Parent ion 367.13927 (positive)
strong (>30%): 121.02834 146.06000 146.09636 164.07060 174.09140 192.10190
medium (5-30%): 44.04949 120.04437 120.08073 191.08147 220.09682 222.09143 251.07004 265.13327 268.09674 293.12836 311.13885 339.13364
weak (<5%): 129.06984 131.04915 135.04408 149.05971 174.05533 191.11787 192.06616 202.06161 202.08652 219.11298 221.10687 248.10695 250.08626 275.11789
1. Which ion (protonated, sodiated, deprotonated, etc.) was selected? [M+H]+
2. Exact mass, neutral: 366.1328
3. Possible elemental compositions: C13H25F3O6S (-1.1 ppm), C18H22O8 (+1.4 ppm), C19H18N4O4 (-2.2 ppm), C11H20ClFN8O3 (-3.0 ppm); 50 CHNOPSFCl formulas within 5 ppm
4. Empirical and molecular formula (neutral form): C19H18N4O4
5. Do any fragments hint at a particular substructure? 120.08073 = phenylalanine immonium
6. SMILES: CC(C(=O)NC(Cc1ccccc1)C(=O)O)n1nnc2ccccc2c1=O
7. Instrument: Orbitrap ID-X
8. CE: 15% (normalized)
